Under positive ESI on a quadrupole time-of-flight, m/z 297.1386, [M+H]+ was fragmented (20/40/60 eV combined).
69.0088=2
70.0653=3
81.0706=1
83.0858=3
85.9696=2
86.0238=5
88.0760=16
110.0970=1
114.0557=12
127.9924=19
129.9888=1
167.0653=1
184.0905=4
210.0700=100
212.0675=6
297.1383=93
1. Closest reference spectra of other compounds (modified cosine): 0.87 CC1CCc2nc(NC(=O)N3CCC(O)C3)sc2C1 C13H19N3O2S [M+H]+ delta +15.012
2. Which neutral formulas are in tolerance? C13H20N4O2S (+2.1 ppm), C8H15F3N8O (-2.6 ppm), C9H20N4O7 (-6.3 ppm), C14H21N2O3P (+7.9 ppm); 26 CHNOPSFCl formulas within 10 ppm
3. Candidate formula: C13H20N4O2S
4. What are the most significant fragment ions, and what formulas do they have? 210.0700 C9H12N3OS+; 184.0905 C8H14N3S+; 127.9924 C3H2N3OS+; 114.0557 C5H8NO2+; 88.0760 C4H10NO+; 86.0238 C3H4NO2+
5. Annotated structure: O=C(Nc1nnc(C2CCCCC2)s1)N1CCC(O)C1
